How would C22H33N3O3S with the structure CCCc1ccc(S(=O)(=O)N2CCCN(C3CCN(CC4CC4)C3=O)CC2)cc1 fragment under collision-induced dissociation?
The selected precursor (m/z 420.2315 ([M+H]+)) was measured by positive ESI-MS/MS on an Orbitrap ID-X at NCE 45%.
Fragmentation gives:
309.1630 100 C16H25N2O2S+
84.0802 30 C5H10N+
153.1015 8 C8H13N2O+
55.0538 5 C4H7+
56.0490 5 C3H6N+
149.0590 4
163.0382 4
149.0231 4
